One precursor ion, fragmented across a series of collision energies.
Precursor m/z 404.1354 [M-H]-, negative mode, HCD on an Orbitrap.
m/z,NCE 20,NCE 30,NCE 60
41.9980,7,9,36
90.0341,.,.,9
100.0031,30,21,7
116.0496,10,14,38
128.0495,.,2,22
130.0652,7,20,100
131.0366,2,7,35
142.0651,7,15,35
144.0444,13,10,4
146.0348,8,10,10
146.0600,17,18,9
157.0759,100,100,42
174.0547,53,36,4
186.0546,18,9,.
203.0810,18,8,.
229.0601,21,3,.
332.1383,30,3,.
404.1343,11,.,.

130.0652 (C9H8N-) becomes the base peak at high energy, while 157.0759 (C10H9N2-) holds that role at low energy.
Determine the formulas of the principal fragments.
229.0601 C12H9N2O3-, 157.0759 C10H9N2-, 146.0348 C7H4N3O-, 142.0651 C10H8N-, 130.0652 C9H8N-, 128.0495 C9H6N-, 116.0496 C8H6N-, 100.0031 C3H2NO3-
Formula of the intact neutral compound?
C21H19N5O4
Output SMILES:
c1cccc2nnn(C(C)C(=O)NC(Cc3c[nH]c4ccccc34)C(=O)O)c(=O)c12
